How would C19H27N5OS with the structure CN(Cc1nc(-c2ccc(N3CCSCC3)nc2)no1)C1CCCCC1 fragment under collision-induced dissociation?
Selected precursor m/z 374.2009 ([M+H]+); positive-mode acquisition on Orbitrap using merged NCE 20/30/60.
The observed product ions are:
44.0493  0.23 C2H6N+
55.0539  0.10 C4H7+
83.0851  0.17 C6H11+
126.1271  1.00 C8H16N+
291.1148  0.02 C13H17N5OS+
292.1226  0.14 C13H18N5OS+
374.2012  0.04 C19H28N5OS+
